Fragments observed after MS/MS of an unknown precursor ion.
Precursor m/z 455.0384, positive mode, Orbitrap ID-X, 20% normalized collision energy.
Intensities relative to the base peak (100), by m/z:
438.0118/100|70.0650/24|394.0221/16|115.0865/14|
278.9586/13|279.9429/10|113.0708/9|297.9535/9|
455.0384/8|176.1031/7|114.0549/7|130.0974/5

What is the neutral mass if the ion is [M+H]+? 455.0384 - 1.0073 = 454.0311 Da.
Elemental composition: C17H19BrN4O4S, +0.2 ppm, RDBE 10.
Explained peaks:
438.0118 C17H17BrN3O4S+, loss of ammonia (H3N)
394.0221 C16H17BrN3O2S+, loss of CH3NO2
278.9586 C11H8BrN2S+, loss of C6H12N2O4
115.0865 C5H11N2O+, loss of C12H9BrN2O3S
70.0650 C4H8N+, loss of C13H12BrN3O4S
Which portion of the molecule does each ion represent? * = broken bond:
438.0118 *C(=O)NCCCC(NC(=O)Cc1csc(-c2cccc(Br)c2)n1)C(=O)O
115.0865 *C(*)CCCNC(N)=O
Result: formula C17H19BrN4O4S, SMILES NC(=O)NCCCC(NC(=O)Cc1csc(-c2cccc(Br)c2)n1)C(=O)O
